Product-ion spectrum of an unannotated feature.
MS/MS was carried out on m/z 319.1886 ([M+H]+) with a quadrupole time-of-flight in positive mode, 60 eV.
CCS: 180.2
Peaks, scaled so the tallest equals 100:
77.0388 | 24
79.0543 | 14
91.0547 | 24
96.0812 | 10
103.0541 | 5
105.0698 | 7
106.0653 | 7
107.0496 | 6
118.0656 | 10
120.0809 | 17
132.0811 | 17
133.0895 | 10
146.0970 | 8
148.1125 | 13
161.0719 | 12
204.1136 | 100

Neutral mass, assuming [M+H]+: 319.1886 - 1.0073 = 318.1813 Da.
Exam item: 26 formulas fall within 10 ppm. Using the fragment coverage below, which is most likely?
C17H25F3O2 +2.1 ppm, 61%
C15H22N6O2 +2.8 ppm, 100%
C10H23ClN10 +5.5 ppm, 86%
C19H26O4 -5.6 ppm, 63%
C20H22N4 -9.8 ppm, 59%
Fragment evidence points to C15H22N6O2; deviation +2.8 ppm, 8 rings plus double bonds.
Key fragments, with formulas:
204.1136 C11H14N3O+, loss of C4H9N3O
161.0719 C9H9N2O+, loss of C6H14N4O
120.0809 C8H10N+, loss of C7H13N5O2
118.0656 C8H8N+, loss of C7H15N5O2
96.0812 C6H10N+, loss of C9H13N5O2
91.0547 C7H7+, loss of C8H16N6O2
79.0543 C6H7+, loss of C9H16N6O2
The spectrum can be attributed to 3-{1-[1-(5-ethyl-1,3,4-oxadiazol-2-yl)ethyl]piperidin-3-yl}-1H-pyrazole-5-carboxamide, C15H22N6O2, CCc1nnc(C(C)N2CCCC(c3cc(C(N)=O)[nH]n3)C2)o1.
